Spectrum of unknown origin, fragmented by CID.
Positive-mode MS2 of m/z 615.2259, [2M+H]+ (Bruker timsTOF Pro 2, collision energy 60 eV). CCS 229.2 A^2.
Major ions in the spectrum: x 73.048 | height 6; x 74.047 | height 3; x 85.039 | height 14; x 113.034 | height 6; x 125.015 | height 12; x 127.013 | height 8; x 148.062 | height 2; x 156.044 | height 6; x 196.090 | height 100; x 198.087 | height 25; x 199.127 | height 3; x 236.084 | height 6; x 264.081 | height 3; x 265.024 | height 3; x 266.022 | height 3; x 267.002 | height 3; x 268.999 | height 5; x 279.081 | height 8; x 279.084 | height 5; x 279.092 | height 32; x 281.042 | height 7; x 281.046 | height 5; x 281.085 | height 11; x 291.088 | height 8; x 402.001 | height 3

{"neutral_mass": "307.1088", "precursor_ion": "C30H37Cl2N6O4+", "fragments": "196.090 C11H15ClN+; 125.015 C7H6Cl+; 85.039 C3H5N2O+", "diagnostic_ions": "125.015 = chlorobenzyl", "formula": "C15H18ClN3O2", "rdbe": "8", "groups": "amide, urea, benzene ring, pyrrolidine, aryl chloride", "name": "4-{2-[(2-chlorophenyl)methyl]pyrrolidine-1-carbonyl}imidazolidin-2-one", "smiles": "O=C1NCC(C(=O)N2CCCC2Cc2ccccc2Cl)N1"}
